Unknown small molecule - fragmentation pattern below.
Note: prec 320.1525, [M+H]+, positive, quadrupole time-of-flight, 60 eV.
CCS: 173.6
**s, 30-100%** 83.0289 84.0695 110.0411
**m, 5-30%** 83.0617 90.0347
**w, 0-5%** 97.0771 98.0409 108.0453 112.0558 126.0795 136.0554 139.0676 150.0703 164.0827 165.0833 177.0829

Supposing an [M+H]+ ion, M works out to 320.1525 - 1.0073 = 319.1452 Da.
Filtering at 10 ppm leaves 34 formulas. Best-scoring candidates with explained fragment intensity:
C12H19F2N5O3 -1.2 ppm, 99%
C15H18FN5O2 +2.4 ppm, 100%
C13H23FN3O3P -2.8 ppm, 99%
C10H21N7O3S +8.0 ppm, 99%
Formula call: C15H18FN5O2 | +2.4 ppm | RDBE 9
Taking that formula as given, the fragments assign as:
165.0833 C9H10FN2+, loss of C6H9N3O2
112.0558 C6H7FN+, loss of C9H12N4O2
110.0411 C6H5FN+, loss of C9H14N4O2
84.0695 C4H8N2+, loss of C11H11FN3O2
83.0617 C4H7N2+, loss of C11H12FN3O2
Parts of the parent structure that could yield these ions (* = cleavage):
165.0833 *CCN(C*)Cc1ccc(F)cn1
112.0558 *Cc1ccc(F)cn1
110.0411 *Cc1ccc(F)cn1
It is N-{1-[(5-fluoropyridin-2-yl)methyl]-3-(3-methyl-1,2,4-oxadiazol-5-yl)pyrrolidin-3-yl}acetamide, C15H18FN5O2; SMILES string c1nc(CN2CCC(NC(C)=O)(c3nc(C)no3)C2)ccc1F.
